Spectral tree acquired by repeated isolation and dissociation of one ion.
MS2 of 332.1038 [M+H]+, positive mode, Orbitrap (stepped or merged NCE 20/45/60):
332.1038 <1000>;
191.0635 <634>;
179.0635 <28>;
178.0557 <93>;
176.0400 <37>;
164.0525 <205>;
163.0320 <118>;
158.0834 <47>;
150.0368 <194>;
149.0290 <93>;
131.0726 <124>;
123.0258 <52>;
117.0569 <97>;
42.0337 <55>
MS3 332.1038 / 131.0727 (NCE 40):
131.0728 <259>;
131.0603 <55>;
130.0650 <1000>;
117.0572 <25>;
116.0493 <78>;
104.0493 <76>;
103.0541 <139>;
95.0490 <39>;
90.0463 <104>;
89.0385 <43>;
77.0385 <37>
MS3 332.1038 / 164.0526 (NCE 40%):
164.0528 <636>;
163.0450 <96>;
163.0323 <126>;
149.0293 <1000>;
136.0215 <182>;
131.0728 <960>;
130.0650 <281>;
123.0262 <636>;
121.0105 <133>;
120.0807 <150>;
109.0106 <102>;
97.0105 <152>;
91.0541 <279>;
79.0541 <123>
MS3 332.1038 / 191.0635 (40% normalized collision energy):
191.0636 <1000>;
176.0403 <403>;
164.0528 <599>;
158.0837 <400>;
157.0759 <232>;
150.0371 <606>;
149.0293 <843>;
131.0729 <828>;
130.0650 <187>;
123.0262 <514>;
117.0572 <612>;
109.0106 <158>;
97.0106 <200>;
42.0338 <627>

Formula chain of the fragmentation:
C14H17F3N3OS+, minus C5H7F3N2O gives C9H10NS+
C14H17F3N3OS+, minus C4H6F3NO gives C10H11N2S+
- Top-ranked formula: C14H16F3N3OS
- SMILES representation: Cn1cc(-c2ccc(CCNC(=O)CCC(F)(F)F)s2)cn1
- Give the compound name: 4,4,4-trifluoro-N-{2-[5-(1-methyl-1H-pyrazol-4-yl)thiophen-2-yl]ethyl}butanamide
